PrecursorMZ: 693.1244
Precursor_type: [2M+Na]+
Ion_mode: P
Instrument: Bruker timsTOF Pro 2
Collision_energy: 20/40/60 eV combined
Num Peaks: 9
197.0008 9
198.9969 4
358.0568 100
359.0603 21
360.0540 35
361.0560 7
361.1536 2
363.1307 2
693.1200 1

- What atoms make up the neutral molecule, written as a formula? C15H14ClN3O4
- Fragment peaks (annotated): 197.0008 C9H6ClO3+
- double_bond_equivalents: 10
- Write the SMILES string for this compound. O=C(c1cc(Cl)c2c(c1)OCCO2)N1CCCC1c1ncon1
